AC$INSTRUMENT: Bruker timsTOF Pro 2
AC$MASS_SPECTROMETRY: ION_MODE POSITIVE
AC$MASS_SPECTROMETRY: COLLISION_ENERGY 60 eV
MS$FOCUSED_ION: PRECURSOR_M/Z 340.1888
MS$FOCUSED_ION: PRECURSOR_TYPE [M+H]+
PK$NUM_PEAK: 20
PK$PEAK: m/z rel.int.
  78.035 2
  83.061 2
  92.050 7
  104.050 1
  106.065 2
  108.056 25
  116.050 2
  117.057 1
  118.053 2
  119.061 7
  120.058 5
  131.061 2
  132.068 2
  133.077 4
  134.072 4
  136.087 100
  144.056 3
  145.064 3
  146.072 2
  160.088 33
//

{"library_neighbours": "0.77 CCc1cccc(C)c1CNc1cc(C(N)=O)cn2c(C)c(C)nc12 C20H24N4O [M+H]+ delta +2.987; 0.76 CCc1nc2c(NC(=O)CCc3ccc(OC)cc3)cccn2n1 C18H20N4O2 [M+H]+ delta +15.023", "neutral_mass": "339.1808", "formula": "C17H21N7O", "smiles": "Cc1cc(C(=O)NCCc2nnc3n2CCC3)c2c(C)nn(C)c2n1"}
